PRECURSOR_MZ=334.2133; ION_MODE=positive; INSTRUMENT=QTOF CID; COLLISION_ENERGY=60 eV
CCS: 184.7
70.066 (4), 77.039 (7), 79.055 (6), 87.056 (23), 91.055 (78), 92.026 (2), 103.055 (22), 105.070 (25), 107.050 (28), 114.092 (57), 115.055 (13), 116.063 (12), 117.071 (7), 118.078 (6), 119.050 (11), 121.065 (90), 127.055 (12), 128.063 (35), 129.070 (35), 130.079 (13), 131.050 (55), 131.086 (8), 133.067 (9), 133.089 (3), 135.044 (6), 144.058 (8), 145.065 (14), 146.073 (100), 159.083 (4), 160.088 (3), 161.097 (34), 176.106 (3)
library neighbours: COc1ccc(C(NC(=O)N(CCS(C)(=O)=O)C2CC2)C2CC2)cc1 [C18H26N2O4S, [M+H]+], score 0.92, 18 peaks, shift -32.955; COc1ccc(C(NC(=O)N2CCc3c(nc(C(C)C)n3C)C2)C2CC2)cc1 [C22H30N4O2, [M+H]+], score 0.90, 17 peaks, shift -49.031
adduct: [M+H]+
candidate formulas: C18H27N3O3 (+2.3 ppm), C17H32ClNO3 (-3.1 ppm), C13H27F4N3O2 (+6.3 ppm), C13H25F2N7O (-8.5 ppm), C15H28F5NO (-9.2 ppm); 18 CHNOPSFCl formulas within 10 ppm
formula: C18H27N3O3
fragments: 161.097 C11H13O+; 131.050 C9H7O+; 129.070 C10H9+; 128.063 C10H8+; 121.065 C8H9O+; 114.092 C6H12NO+; 107.050 C7H7O+; 91.055 C7H7+
smiles: COc1ccc(C2CCCN2C(=O)NCCNC(=O)C(C)C)cc1
